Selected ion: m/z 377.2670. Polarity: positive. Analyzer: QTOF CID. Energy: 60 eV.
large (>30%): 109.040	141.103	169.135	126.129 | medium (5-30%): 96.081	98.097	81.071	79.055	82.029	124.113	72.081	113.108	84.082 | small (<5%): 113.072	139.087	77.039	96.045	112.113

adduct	[M+H]+
formula	C19H32N6O2
smiles	CCN1CCCCC1CNC(=O)N1CCC(NC(=O)c2cnn(C)c2)CC1
